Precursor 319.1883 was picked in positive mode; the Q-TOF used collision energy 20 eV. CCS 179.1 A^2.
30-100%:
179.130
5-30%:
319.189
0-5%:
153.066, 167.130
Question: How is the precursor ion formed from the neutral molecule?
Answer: [M+H]+
Question: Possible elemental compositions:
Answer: C15H22N6O2 (+1.9 ppm), C14H26F4O3 (-2.5 ppm), C17H31ClOS (+8.2 ppm); 24 CHNOPSFCl formulas within 10 ppm
Question: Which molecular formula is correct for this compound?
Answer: C15H22N6O2
Question: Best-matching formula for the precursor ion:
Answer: C15H23N6O2+
Question: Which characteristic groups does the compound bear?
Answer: amide; tertiary amine; piperidine
Question: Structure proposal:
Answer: Cc1cc(NC(=O)CCN2CCCC(Cn3cncn3)C2)no1
